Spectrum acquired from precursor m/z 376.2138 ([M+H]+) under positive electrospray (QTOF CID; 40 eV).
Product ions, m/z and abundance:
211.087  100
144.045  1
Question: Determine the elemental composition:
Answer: C22H25N5O
Question: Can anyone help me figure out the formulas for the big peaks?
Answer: 211.087 C13H11N2O+
Question: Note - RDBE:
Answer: 13
Question: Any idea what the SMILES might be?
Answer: Cc1cncn1C1CCN(C(=O)c2cn(CCCC#N)c3ccccc23)CC1
